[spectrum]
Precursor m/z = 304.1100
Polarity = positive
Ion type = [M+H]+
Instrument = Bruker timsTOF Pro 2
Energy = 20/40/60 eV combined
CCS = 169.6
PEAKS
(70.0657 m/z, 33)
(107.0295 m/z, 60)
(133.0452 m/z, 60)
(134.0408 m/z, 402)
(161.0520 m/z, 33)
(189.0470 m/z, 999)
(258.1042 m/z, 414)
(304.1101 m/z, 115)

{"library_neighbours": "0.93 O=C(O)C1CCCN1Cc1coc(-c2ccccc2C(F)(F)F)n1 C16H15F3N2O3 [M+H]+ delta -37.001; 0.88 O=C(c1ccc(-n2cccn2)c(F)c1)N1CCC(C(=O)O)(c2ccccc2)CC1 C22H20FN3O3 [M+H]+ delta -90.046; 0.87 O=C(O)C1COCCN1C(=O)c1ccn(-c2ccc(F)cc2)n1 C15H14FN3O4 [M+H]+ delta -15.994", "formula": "C15H14FN3O3", "precursor_ion": "C15H15FN3O3+", "fragments": "258.1042 C14H13FN3O+, 189.0470 C10H6FN2O+, 161.0520 C9H6FN2+, 70.0657 C4H8N+", "neutral_losses": "CH2O2 (formic acid (or H2O + CO)) to 258.1042", "diagnostic_ions": "70.0657 = pyrrolinium (proline/pyrrolidine immonium)", "smiles": "O=C(O)C1CCCN1C(=O)c1cc(-c2ccc(F)cc2)[nH]n1", "name": "(2R)-1-[5-(4-fluorophenyl)-1H-pyrazole-3-carbonyl]pyrrolidine-2-carboxylic acid"}
